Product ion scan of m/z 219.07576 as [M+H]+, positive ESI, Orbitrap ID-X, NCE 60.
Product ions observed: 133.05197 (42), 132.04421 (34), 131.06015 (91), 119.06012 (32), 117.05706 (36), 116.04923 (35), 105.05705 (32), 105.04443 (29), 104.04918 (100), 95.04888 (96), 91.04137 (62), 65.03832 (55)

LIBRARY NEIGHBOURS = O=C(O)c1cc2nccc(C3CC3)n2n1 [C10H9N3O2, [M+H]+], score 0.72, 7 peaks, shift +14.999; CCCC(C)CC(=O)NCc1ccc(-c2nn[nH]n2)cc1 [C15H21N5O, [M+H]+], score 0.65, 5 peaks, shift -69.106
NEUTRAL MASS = 218.0691
CANDIDATE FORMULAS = C8H14ClF3O (-0.2 ppm), C7H14F3O2P (+0.6 ppm), C9H12F2N2S (-2.0 ppm), C11H10N2O3 (-3.0 ppm); 6 CHNOPSFCl formulas within 5 ppm
FORMULA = C11H10N2O3
PRECURSOR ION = C11H11N2O3+
FRAGMENTS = 131.06015 C8H7N2+
RDBE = 8
SMILES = COc1c(C(=O)O)cnn1-c1ccccc1
